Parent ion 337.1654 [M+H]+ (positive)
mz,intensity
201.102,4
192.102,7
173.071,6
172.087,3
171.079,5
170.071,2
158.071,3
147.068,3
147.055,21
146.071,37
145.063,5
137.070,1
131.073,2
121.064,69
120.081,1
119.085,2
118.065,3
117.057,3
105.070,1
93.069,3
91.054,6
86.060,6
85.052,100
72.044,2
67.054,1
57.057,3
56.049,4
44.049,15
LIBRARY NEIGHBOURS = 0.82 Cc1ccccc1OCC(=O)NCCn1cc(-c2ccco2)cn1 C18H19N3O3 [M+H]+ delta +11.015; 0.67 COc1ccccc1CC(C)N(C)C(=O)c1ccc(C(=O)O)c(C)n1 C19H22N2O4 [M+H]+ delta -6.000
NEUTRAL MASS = 336.1586
CANDIDATE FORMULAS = C19H20N4O2 (-1.5 ppm), C12H25F4N2O2P (-2.5 ppm), C12H25FN6S2 (+4.5 ppm); 22 CHNOPSFCl formulas within 5 ppm
FORMULA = C19H20N4O2
FRAGMENTS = 192.102 C11H14NO2+, 171.079 C10H9N3+, 146.071 C8H8N3+, 145.063 C8H7N3+, 121.064 C8H9O+, 91.054 C7H7+, 86.060 C4H8NO+, 44.049 C2H6N+
SMILES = Cc1ccccc1OCC(=O)NCCn1ccc(-c2ccccn2)n1
INSTRUMENT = Orbitrap ID-X
COLLISION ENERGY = NCE 60%
